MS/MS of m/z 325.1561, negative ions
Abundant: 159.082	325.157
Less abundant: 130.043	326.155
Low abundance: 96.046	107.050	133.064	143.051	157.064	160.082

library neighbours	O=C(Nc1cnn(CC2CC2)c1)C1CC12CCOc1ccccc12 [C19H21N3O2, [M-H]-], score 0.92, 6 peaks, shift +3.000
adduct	[M-H]-
candidate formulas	C19H22N2O3 (+1.0 ppm), C16H23FN2O4 (-2.5 ppm), C15H26F3O2P (+3.4 ppm), C13H24F2N2O5 (-6.0 ppm), C19H25ClF2 (+6.4 ppm); 41 CHNOPSFCl formulas within 10 ppm
formula	C19H22N2O3
smiles	Cc1noc(C)c1CCNC(=O)C1CC12CCOc1ccccc12
instrument	Bruker timsTOF Pro 2
collision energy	stepped 20/40/60 eV
ccs	178.3
